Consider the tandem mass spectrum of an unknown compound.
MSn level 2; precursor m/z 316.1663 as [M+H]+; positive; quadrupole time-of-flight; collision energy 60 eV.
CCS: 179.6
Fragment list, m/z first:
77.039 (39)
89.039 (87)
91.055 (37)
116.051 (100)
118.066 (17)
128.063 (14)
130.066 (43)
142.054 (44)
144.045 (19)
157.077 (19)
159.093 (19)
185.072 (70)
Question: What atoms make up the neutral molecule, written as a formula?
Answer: C17H21N3O3
Question: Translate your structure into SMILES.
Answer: c1ccccc1-n1nc(C(=O)NCC2(O)CCOCC2)cc1C
